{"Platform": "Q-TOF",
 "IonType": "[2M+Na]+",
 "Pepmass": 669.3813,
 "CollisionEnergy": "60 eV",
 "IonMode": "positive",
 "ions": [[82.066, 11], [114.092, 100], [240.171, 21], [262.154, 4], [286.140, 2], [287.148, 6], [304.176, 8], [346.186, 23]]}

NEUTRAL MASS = 323.1957
FORMULA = C15H25N5O3
RDBE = 6
GROUPS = amide; methoxy; tertiary amine; piperazine; pyrrolidine
SMILES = COC1CC(C(=O)N2CCN(Cc3noc(C)n3)CC2)N(C)C1
